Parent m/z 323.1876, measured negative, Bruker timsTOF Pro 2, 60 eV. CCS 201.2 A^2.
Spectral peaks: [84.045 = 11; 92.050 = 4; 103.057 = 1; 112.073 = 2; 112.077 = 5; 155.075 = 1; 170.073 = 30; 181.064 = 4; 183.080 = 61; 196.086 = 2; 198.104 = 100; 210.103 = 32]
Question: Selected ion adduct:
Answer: [M-H]-
Question: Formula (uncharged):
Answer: C19H24N4O
Question: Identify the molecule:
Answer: 4-{3-[1-(1-methylcyclobutanecarbonyl)piperidin-4-yl]-1H-pyrazol-5-yl}pyridine
Question: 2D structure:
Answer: CC1(C(=O)N2CCC(c3cc(-c4ccncc4)[nH]n3)CC2)CCC1
